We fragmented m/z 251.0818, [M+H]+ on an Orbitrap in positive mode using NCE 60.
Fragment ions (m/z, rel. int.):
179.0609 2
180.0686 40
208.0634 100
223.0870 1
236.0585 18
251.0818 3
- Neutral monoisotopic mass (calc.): 250.0742
- Predicted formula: C15H10N2O2
- Which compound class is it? Alkaloids and derivatives > Indolonaphthyridine alkaloids
- State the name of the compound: 9-Methoxycanthin-6-one
- Proposed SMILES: c1(OC)ccc2c3ccnc4ccc(=O)n(c2c1)c43
- Genus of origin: Eurycoma
